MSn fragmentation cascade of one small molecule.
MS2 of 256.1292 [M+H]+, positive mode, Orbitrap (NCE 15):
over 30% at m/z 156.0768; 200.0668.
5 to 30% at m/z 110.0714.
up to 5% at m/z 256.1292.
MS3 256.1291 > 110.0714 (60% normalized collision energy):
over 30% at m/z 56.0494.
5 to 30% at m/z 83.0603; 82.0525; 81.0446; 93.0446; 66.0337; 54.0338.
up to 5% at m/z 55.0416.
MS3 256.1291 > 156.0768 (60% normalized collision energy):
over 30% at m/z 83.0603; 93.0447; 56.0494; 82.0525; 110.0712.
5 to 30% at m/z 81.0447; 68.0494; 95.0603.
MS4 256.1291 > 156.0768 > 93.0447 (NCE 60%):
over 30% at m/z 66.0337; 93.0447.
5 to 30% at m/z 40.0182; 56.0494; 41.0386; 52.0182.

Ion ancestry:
C11H18N3O4+ -(C6H10O4)-> C5H8N3+
C11H18N3O4+ -(C5H8O2)-> C6H10N3O2+ -(CH5NO2)-> C5H5N2+
{"formula": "C11H17N3O4", "name": "Boc-His-OH", "smiles": "CC(C)(C)OC(=O)NC(Cc1cnc[nH]1)C(=O)O"}
